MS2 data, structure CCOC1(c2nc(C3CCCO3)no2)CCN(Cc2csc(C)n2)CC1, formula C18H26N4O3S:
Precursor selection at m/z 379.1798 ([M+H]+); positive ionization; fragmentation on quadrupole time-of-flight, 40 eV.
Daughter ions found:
30-100%: 112.0222, 141.0486. 5-30%: 70.9957, 110.0606. 0-5%: 123.0558, 193.0800.
CCS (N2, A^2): 197.8
